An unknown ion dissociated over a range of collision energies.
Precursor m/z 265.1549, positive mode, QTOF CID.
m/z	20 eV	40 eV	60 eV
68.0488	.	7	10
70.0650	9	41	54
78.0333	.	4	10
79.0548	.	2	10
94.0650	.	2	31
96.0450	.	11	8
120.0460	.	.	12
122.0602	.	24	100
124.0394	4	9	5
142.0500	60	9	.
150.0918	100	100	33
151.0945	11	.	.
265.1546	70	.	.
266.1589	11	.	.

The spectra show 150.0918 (C9H12NO+) as the strongest signal at low energy, with 122.0602 (C7H8NO+) taking its place at high energy.
Question: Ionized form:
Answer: [M+H]+
Question: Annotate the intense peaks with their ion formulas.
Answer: 150.0918 C9H12NO+, 142.0500 C6H8NO3+, 122.0602 C7H8NO+, 120.0460 C7H6NO+, 96.0450 C5H6NO+, 94.0650 C6H8N+, 79.0548 C6H7+, 78.0333 C5H4N+
Question: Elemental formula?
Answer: C14H20N2O3
Question: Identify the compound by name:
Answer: 1-(1-ethyl-2,5-dimethyl-1H-pyrrole-3-carbonyl)pyrrolidine-3-carboxylic acid
Question: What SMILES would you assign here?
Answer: CCn1c(C)cc(C(=O)N2CCC(C(=O)O)C2)c1C
